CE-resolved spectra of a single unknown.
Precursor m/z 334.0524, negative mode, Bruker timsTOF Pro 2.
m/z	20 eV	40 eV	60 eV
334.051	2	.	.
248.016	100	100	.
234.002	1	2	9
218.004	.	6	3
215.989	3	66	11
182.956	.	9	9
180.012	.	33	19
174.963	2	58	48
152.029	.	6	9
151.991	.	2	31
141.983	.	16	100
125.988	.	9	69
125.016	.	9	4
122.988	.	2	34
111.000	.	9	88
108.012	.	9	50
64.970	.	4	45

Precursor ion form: [M-H]-
What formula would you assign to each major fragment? 248.016 C9H11ClNO3S-, 215.989 C8H7ClNO2S-, 180.012 C8H6NO2S-, 174.963 C6H4ClO2S-, 111.000 C6H4Cl-, 108.012 C2H6NO2S-, 64.970 HO2S-
Neutral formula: C13H18ClNO5S
Any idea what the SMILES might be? CCN(CC(C)C(=O)O)S(=O)(=O)c1ccc(Cl)cc1OC
